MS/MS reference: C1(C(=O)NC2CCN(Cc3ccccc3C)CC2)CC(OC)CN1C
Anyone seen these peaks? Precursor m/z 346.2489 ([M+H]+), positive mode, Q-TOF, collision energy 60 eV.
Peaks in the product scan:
114.092	173
105.070	566
103.054	76
82.065	999
79.054	101
77.039	97
67.042	73
Ion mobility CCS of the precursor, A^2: 182.9
